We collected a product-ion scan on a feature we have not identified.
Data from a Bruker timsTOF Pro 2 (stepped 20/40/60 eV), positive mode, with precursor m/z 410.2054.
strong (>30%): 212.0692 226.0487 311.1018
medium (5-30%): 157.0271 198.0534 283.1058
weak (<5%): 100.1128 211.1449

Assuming [M+H]+, what neutral mass results? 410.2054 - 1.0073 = 409.1981 Da.
We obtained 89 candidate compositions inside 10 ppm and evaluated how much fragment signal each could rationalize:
C14H26F3N9S -0.7 ppm, 100%
C21H26F3N3O2 +1.0 ppm, 100%
C16H24FN9O3 -1.2 ppm, 100%
C19H23N9O2 +1.6 ppm, 100%
Both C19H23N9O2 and C21H26F3N3O2 rationalize the MS/MS pattern to the same extent, and the correct formula is C21H26F3N3O2 (+1.0 ppm, RDBE 9).
How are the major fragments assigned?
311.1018 C15H14F3N2O2+, loss of C6H13N
283.1058 C14H14F3N2O+, loss of C7H13NO
226.0487 C11H7F3NO+, loss of C10H20N2O
198.0534 C10H7F3N+, loss of C11H20N2O2
These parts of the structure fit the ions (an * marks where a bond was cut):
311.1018 *C(=O)CN(CC)C(=O)c1cc2cc(C(F)(F)F)ccc2n1C
283.1058 *CN(CC)C(=O)c1cc2cc(C(F)(F)F)ccc2n1C
226.0487 *C(=O)c1cc2cc(C(F)(F)F)ccc2n1C
198.0534 *c1cc2cc(C(F)(F)F)ccc2n1C
The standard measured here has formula C21H26F3N3O2 and structure CCN(CC(=O)N1CCCCCC1)C(=O)c1cc2cc(C(F)(F)F)ccc2n1C.
